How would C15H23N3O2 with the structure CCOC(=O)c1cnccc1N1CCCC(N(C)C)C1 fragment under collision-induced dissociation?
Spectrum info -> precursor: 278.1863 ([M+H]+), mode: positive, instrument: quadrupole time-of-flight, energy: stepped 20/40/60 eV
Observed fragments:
+++, over 30%: 278.1869 [C15H24N3O2+]	233.1289 [C13H17N2O2+]	187.0874 [C11H11N2O+]	159.0561 [C9H7N2O+]	133.0407 [C7H5N2O+]. ++, 5 to 30%: 169.0768 [C11H9N2+]	78.0343 [C5H4N+].
CCS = 163.0
